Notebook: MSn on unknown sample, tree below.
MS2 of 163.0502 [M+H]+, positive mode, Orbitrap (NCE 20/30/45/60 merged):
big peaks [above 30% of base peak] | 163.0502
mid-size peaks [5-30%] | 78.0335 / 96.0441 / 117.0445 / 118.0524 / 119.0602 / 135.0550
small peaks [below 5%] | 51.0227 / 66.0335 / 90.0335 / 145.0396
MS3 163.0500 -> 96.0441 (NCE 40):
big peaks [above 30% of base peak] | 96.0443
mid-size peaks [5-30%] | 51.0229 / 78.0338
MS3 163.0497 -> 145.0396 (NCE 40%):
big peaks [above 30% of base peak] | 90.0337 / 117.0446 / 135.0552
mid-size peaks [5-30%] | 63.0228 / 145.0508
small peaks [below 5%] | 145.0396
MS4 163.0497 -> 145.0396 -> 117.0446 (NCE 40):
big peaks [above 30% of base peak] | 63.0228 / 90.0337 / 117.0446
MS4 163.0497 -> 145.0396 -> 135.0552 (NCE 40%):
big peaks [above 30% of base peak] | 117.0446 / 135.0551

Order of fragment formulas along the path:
C8H7N2O2+ -(H2O)-> C8H5N2O+ -(CO)-> C7H5N2+
1. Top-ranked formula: C8H6N2O2
2. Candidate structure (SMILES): O=C(O)c1ccn2ccnc2c1
